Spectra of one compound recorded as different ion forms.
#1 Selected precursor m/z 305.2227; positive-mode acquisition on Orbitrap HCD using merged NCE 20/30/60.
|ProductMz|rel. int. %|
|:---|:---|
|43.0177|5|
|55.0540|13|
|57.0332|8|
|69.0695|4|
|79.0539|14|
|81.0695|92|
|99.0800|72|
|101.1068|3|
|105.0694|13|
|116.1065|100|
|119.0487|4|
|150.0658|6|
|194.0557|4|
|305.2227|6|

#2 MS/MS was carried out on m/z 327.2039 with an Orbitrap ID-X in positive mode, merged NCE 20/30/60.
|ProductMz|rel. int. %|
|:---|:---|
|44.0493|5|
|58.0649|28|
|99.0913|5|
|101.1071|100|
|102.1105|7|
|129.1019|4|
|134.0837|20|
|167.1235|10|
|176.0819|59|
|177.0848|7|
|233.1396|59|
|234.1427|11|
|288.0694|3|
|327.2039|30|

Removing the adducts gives 304.2154 from 305.2227 as [M+H]+, 304.2147 from 327.2039 as [M+Na]+.
1. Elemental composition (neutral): C18H28N2O2
2. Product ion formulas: from the [M+Na]+ precursor, 134.0837 C8H10N2+, 101.1071 C5H13N2+, 99.0913 C5H11N2+, 58.0649 C3H8N+, 44.0493 C2H6N+
3. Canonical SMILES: C1(NC(=O)NCC(C)(C)c2ccccc2C)CCCOCC1
